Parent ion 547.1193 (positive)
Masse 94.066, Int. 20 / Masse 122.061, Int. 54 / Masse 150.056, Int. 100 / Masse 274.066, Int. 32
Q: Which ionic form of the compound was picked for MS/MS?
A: [2M+H]+
Q: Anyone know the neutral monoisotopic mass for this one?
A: 273.0572
Q: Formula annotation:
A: C13H11N3O2S
Q: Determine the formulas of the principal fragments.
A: 122.061 C7H8NO+, 94.066 C6H8N+
Q: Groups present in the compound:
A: pyridine, thiophene
Q: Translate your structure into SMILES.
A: n1c(-c2ccsc2)noc1Cn1ccc(C)cc1=O
Q: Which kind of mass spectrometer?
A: Bruker timsTOF Pro 2
Q: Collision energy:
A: 40 eV
